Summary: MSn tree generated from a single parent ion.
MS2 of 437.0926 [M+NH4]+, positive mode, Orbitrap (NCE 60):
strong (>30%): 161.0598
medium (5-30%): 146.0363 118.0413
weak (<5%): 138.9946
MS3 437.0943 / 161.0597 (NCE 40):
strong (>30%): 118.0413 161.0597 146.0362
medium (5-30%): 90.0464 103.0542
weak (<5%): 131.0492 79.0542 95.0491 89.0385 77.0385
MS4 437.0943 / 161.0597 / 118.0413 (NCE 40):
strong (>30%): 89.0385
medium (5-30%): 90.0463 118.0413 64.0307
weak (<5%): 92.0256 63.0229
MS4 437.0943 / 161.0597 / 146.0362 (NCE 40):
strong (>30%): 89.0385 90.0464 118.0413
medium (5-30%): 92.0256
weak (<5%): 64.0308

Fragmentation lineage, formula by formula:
C20H22ClN2O5S+, minus C10H13ClN2O3S gives C10H9O2+, minus C2H3O gives C8H6O+
C20H22ClN2O5S+, minus C10H13ClN2O3S gives C10H9O2+, minus CH3 gives C9H6O2+
What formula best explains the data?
C20H18ClNO5S
Compound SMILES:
c1c(CNC(=O)C2(S(=O)(=O)c3ccc(Cl)cc3)CC2)oc2c(OC)cccc12
